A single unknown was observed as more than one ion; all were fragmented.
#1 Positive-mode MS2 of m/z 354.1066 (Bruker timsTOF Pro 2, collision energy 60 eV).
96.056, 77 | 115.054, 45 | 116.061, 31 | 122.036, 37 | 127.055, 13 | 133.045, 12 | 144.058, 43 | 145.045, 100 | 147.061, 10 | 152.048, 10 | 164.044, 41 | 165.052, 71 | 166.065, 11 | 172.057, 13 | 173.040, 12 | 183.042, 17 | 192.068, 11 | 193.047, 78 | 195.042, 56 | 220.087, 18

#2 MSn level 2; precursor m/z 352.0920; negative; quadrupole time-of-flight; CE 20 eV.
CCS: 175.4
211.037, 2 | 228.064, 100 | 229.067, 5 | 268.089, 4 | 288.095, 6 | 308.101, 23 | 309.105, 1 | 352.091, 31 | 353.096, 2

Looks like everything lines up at 353.0993 from 354.1066 as [M+H]+, 353.0993 from 352.0920 as [M-H]- neutral.
Formula	C16H14F3N3O3
Fragments	from the [M+H]+ precursor, 195.042 C11H6F3+; 193.047 C11H7F2O+; 145.045 C10H6F+; 115.054 C9H7+; 96.056 C4H6N3+
Smiles	O=C(O)Cn1ccc(NC(=O)C2CC2c2ccccc2C(F)(F)F)n1
